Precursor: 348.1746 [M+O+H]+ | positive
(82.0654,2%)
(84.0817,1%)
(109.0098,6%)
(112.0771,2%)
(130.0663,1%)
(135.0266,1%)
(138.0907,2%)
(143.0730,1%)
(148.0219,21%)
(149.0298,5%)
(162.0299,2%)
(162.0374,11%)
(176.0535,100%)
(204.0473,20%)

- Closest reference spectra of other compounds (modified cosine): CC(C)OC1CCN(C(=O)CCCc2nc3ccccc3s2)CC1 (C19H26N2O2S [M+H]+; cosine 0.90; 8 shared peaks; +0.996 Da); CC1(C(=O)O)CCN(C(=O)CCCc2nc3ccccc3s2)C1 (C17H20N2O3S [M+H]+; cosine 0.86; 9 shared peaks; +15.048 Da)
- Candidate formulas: C15H26FN3O2S (-1.7 ppm), C18H25N3OS (+1.7 ppm), C9H26ClN7O4 (-3.2 ppm), C10H24ClF2N7O (+7.6 ppm); 35 CHNOPSFCl formulas within 10 ppm
- What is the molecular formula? C18H25N3OS
- Structure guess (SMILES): CN(C)C1CCN(C(=O)CCCc2nc3ccccc3s2)CC1
- Instrument: Bruker timsTOF Pro 2
- CE: 60 eV
- Collision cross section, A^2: 176.2
